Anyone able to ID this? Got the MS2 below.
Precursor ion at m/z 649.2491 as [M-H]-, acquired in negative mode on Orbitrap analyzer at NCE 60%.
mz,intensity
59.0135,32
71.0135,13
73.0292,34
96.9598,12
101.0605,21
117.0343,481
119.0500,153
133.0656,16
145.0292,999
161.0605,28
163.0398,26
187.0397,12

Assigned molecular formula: C32H42O14
Compound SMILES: CC(=O)OCC1(O)CCC2C(COC3OC(CO)C(O)C(O)C3OC(=O)C=Cc3ccc(O)cc3)=COC(OC(=O)CC(C)C)C21
